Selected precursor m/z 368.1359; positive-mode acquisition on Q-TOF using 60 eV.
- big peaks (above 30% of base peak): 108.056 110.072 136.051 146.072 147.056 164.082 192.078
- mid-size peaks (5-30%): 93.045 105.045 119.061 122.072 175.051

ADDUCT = [M+H]+
FORMULA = C18H17N5O4
SMILES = O=C(CCc1nc(-c2ccoc2)no1)Nc1ccc(NC(=O)C2CC2)nc1
NAME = N-(5-{3-[3-(furan-3-yl)-1,2,4-oxadiazol-5-yl]propanamido}pyridin-2-yl)cyclopropanecarboxamide
